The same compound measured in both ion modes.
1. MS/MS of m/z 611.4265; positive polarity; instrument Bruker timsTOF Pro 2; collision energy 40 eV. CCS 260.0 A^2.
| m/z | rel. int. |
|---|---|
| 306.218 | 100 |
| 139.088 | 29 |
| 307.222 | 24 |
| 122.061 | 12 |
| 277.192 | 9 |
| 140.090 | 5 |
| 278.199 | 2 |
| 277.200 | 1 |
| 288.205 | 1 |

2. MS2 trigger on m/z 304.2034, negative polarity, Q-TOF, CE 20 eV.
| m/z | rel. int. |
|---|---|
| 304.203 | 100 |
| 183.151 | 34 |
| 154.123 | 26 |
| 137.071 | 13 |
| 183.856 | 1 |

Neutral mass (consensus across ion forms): 305.2096 from 611.4265 as [2M+H]+; 305.2107 from 304.2034 as [M-H]-
formula	C17H27N3O2
fragments	from the [M-H]- precursor, 183.151 C10H19N2O-, 154.123 C9H16NO-, 137.071 C7H9N2O-
smiles	O=C(NCc1cc(C)c[nH]c1=O)C(CN)C1CCCCCC1
